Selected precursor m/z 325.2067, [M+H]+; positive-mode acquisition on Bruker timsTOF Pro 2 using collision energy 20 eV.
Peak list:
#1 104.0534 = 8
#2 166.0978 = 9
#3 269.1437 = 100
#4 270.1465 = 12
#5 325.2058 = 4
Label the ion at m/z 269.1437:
C12H21N4OS+
Top-ranked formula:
C16H28N4OS
Sum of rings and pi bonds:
5
Functional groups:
urea, thioether, pyrazole
Molecular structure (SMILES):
C1CN(C(=O)Nc2cc(C(C)(C)C)nn2C(C)(C)C)CCS1
